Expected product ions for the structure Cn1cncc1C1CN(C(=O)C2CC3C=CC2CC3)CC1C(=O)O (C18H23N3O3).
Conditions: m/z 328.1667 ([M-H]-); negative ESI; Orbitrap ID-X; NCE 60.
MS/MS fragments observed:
41.998:309[CNO-] 67.030:77[C3H3N2-] 80.037:322[C4H4N2-] 81.045:630[C4H5N2-] 106.053:371[C6H6N2-] 119.061:146[C7H7N2-] 121.077:829[C7H9N2-] 150.092:999[C9H12NO-]
